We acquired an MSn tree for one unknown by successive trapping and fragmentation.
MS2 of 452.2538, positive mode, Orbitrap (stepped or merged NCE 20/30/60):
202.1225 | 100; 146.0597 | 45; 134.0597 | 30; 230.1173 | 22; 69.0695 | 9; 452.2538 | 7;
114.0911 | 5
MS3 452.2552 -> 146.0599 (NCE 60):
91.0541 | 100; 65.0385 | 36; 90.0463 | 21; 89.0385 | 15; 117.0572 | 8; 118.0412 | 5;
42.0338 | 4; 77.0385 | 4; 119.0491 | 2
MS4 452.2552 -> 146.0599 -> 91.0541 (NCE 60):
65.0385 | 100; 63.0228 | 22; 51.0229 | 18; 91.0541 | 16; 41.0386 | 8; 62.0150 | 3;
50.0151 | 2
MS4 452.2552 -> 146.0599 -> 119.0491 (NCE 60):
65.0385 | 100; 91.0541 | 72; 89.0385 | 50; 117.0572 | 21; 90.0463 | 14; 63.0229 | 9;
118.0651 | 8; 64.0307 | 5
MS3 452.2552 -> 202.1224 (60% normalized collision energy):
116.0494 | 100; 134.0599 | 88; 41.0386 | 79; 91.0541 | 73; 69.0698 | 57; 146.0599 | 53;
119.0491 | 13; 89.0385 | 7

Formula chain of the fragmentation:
C26H34N3O4+ -(C17H26N2O3)-> C9H8NO+ -(C2HNO)-> C7H7+
C26H34N3O4+ -(C17H26N2O3)-> C9H8NO+ -(CHN)-> C8H7O+
C26H34N3O4+ -(C13H18N2O3)-> C13H16NO+
{"adduct": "[M+H]+", "formula": "C26H33N3O4", "smiles": "CCC(C)C(C(=O)Nc1cccc(OCCN2CCOCC2)c1)N1Cc2ccccc2C1=O"}
